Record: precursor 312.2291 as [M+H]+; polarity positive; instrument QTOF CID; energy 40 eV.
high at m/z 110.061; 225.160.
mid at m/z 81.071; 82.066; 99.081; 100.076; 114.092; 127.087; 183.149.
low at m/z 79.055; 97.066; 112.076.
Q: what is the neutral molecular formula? C16H29N3O3
Structure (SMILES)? O=C1CC(NC2CCCOCC2)CN1CCN1CCOCC1
